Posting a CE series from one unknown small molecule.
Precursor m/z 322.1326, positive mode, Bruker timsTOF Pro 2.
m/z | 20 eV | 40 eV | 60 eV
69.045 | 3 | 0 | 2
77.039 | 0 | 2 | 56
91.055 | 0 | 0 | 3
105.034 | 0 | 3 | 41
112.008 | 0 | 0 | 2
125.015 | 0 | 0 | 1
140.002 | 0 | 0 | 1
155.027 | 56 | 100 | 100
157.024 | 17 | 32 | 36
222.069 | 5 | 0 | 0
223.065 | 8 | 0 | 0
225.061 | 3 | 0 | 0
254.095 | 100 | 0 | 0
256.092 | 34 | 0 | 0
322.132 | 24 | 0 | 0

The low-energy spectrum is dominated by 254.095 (C13H17ClNO2+), the high-energy spectrum by 155.027 (C8H8ClO+).
Which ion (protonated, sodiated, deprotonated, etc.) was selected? [M+H]+. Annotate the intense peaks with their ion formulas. 254.095 C13H17ClNO2+, 155.027 C8H8ClO+, 105.034 C7H5O+, 77.039 C6H5+. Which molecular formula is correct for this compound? C16H20ClN3O2. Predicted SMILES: COc1ccc(CN2CC(OC)CC2c2ncc[nH]2)cc1Cl.
